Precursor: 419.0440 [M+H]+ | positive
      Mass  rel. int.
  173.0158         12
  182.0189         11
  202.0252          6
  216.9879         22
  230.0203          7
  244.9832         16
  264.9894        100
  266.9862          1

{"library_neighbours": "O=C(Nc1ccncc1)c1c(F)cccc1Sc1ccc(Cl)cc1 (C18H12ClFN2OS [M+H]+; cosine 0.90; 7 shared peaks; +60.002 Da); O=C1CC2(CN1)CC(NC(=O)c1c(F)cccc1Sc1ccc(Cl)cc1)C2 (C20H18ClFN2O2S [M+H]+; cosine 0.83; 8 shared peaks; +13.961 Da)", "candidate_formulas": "C20H13ClF2N2O2S (+3.1 ppm), C19H15Cl2F3O3 (+4.0 ppm), C16H11F5N4S2 (+5.2 ppm), C10H17ClFN6O5PS (-5.8 ppm); 317 CHNOPSFCl formulas within 10 ppm", "formula": "C20H13ClF2N2O2S", "smiles": "C(N)(=O)c1cc(NC(=O)c2c(F)cccc2Sc2ccc(Cl)cc2)ccc1F", "name": "5-{2-[(4-chlorophenyl)sulfanyl]-6-fluorobenzamido}-2-fluorobenzamide", "instrument": "Bruker timsTOF Pro 2", "collision_energy": "stepped 20/40/60 eV", "ccs": "191.9"}
